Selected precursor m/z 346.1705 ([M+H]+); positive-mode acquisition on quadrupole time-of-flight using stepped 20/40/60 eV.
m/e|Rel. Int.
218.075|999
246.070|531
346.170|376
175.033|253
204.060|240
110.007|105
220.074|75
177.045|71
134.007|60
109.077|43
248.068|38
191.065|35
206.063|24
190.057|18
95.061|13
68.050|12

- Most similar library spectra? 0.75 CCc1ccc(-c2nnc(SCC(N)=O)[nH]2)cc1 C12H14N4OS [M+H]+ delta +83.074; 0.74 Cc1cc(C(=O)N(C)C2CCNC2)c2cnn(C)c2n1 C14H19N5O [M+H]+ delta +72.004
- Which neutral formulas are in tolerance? C12H26F2N3O4P (+0.9 ppm), C17H23N5OS (+2.6 ppm), C17H20FN5O2 (+9.0 ppm), C11H28N3O7P (-9.5 ppm), C13H25F2NO7 (+9.6 ppm); 46 CHNOPSFCl formulas within 10 ppm
- Deduce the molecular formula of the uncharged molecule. C17H23N5OS
- Annotated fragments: 246.070 C12H12N3OS+, 218.075 C11H12N3S+, 204.060 C10H10N3S+, 175.033 C9H7N2S+, 109.077 C6H9N2+
- Annotated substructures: amide, tertiary amine, piperazine, thiophene, pyrimidine
- Proposed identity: 2-{methyl[6-methyl-2-(thiophen-2-yl)pyrimidin-4-yl]amino}-1-(4-methylpiperazin-1-yl)ethan-1-one
- Which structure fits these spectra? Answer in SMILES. Cc1cc(N(C)CC(=O)N2CCN(C)CC2)nc(-c2cccs2)n1
